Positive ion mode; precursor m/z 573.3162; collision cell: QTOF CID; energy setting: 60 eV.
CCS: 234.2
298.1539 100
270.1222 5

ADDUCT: [2M+Na]+
FORMULA: C15H21N3O2
SMILES: Cn1ccnc1C1OCCC1CNC(=O)C=C1CCC1
